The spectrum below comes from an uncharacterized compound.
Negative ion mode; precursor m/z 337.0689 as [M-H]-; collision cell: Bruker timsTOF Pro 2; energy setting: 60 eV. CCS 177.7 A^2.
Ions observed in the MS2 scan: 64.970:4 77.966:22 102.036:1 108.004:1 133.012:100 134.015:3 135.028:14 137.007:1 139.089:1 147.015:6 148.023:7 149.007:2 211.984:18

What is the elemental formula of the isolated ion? C15H17N2O3S2-
For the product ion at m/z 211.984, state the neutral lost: C7H11NO
What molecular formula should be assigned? C15H18N2O3S2
Double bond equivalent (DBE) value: 8
Top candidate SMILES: CN1CCC(CNS(=O)(=O)c2csc3ccccc23)CC1=O
Compound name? N-[(1-methyl-2-oxopiperidin-4-yl)methyl]-1-benzothiophene-3-sulfonamide
